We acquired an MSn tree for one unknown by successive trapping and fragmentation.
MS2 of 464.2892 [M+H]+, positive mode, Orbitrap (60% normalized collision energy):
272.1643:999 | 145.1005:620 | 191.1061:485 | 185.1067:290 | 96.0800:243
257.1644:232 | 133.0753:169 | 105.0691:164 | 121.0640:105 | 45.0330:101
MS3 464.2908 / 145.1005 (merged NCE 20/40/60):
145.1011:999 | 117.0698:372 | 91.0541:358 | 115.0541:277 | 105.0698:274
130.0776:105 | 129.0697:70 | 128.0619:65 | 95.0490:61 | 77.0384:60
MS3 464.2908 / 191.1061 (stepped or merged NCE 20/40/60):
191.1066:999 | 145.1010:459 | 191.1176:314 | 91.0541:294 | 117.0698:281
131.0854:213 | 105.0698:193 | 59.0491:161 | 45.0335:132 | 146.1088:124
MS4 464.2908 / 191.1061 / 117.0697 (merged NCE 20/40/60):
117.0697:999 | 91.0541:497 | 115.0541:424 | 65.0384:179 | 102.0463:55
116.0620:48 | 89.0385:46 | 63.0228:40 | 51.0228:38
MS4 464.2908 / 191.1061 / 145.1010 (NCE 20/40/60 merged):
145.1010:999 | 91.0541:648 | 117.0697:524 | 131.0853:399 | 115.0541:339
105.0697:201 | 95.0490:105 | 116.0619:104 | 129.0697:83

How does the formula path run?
C28H38N3O3+, minus C17H25N3O3 gives C11H13+
C28H38N3O3+, minus C16H23N3O gives C12H15O2+, minus C3H6O2 gives C9H9+
C28H38N3O3+, minus C16H23N3O gives C12H15O2+, minus CH2O2 gives C11H13+
Formula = C28H37N3O3
Name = Bilastine
Smiles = CCOCCn1c(C2CCN(CCc3ccc(C(C)(C)C(=O)O)cc3)CC2)nc2ccccc21
